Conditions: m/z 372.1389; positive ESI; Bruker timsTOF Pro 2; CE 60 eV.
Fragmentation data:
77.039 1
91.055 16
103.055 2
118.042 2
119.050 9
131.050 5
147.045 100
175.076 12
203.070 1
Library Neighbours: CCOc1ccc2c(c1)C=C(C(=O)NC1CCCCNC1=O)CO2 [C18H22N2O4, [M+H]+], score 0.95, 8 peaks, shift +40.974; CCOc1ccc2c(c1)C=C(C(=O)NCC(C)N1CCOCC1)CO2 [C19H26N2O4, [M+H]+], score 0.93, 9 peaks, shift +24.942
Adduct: [M+H]+
Formula: C19H21N3O3S
Diagnostic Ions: 91.055 = benzyl/tropylium
Rdbe: 11
Smiles: CCOc1ccc2c(c1)C=C(C(=O)N1CCN(c3nccs3)CC1)CO2
Name: 1-(6-ethoxy-2H-chromene-3-carbonyl)-4-(1,3-thiazol-2-yl)piperazine
